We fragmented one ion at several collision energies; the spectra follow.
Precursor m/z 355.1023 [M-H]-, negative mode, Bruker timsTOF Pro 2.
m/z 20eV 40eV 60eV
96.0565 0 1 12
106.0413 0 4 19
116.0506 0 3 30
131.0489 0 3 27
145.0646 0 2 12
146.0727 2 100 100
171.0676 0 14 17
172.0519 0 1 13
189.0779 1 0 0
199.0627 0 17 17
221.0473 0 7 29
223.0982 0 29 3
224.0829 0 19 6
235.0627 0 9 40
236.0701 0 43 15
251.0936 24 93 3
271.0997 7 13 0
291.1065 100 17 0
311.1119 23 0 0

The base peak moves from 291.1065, C14H13F2N4O-, at the lowest energy to 146.0727, C8H8N3-, at the highest.
1. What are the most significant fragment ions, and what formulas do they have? 311.1119 C14H14F3N4O-; 291.1065 C14H13F2N4O-; 271.0997 C14H12FN4O-; 251.0936 C14H11N4O-; 224.0829 C13H10N3O-; 223.0982 C13H11N4-; 199.0627 C10H7N4O-; 172.0519 C9H6N3O-
2. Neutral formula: C15H15F3N4O3
3. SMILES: Cc1cc2ncc(C(=O)N3CCC(C(=O)O)(C(F)(F)F)C3)c(C)n2n1
4. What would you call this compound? 1-{2,7-dimethylpyrazolo[1,5-a]pyrimidine-6-carbonyl}-3-(trifluoromethyl)pyrrolidine-3-carboxylic acid
